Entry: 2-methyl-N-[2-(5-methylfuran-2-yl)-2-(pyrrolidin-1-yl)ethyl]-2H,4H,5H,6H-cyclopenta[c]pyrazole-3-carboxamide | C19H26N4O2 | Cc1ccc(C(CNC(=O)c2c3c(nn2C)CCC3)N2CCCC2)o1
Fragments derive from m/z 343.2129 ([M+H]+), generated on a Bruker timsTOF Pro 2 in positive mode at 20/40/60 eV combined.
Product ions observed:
strong (>30%): 272.140 149.071
medium (5-30%): 150.055
weak (<5%): 123.092
CCS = 186.3
